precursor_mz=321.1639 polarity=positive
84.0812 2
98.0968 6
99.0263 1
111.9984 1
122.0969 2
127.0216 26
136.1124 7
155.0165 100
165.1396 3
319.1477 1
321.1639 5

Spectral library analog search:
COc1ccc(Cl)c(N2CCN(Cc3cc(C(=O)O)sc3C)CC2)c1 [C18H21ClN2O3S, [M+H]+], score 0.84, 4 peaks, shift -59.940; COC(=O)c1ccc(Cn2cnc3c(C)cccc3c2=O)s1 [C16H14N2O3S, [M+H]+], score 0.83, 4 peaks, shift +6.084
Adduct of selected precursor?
[M+H]+
Formula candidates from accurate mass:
C17H24N2O2S (+2.4 ppm), C14H22F6O (-2.7 ppm), C17H21FN2O3 (+9.4 ppm); 35 CHNOPSFCl formulas within 10 ppm
Give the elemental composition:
C17H24N2O2S
What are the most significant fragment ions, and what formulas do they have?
155.0165 C7H7O2S+, 136.1124 C9H14N+, 127.0216 C6H7OS+, 98.0968 C6H12N+
Degrees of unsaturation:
7
Which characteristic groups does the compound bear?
ester; methoxy; tertiary amine; piperidine; pyrrolidine; thiophene
Structure, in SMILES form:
COC(=O)c1ccc(CN2CC3CN4CCCCC4C3C2)s1
Instrument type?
Bruker timsTOF Pro 2
Collision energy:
40 eV
Collision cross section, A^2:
170.1
